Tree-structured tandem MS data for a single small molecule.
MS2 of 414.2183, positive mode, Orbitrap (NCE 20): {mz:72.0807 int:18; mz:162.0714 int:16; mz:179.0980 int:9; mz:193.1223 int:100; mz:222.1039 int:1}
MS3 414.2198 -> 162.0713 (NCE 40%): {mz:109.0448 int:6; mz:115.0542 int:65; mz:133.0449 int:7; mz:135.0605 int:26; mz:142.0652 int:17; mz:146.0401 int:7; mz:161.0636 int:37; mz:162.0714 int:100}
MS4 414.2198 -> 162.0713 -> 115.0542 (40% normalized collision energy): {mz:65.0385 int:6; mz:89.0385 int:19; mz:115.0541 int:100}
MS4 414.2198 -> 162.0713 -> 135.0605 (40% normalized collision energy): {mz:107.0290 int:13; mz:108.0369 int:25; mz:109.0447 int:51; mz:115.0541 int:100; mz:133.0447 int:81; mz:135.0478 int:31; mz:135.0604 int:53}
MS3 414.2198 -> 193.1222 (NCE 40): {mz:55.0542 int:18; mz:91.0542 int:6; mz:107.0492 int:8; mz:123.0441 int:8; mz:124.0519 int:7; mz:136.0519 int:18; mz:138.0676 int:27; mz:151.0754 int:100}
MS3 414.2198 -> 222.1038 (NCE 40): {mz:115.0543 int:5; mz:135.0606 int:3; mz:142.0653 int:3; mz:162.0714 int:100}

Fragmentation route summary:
C23H29FN3O3+ -(C13H20N2O3)-> C10H9FN+ -(CH2FN)-> C9H7+
C23H29FN3O3+ -(C13H20N2O3)-> C10H9FN+ -(CHN)-> C9H8F+
C23H29FN3O3+ -(C11H12FN3O)-> C12H17O2+
C23H29FN3O3+ -(C12H16O2)-> C11H13FN3O+
Q: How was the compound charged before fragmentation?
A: [M+H]+
Q: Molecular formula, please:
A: C23H28FN3O3
Q: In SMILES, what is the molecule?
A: COc1ccc(C(NC(=O)NCCc2c[nH]c3ccc(F)cc23)C(C)C)cc1OC
